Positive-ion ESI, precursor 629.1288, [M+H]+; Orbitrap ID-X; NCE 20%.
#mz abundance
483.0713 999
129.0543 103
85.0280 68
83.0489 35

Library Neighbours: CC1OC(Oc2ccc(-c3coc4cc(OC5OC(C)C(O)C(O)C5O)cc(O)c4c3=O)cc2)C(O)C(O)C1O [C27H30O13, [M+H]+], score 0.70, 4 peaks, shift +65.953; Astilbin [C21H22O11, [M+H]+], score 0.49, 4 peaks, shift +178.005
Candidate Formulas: C33H24O13 (-0.3 ppm), C38H20F4N2OS (-2.7 ppm), C19H21F5N10O7S (-3.2 ppm); 583 CHNOPSFCl formulas within 5 ppm
Formula: C33H24O13
Fragments: 483.0713 C27H15O9+; 129.0543 C6H9O3+; 85.0280 C4H5O2+; 83.0489 C5H7O+
Name: Edgeworoside A
Smiles: OC1C(Oc2ccc3ccc(=O)oc3c2-c2c(O)ccc3cc(Oc4ccc5ccc(=O)oc5c4)c(=O)oc23)OC(C)C(O)C1O
Main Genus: Edgeworthia
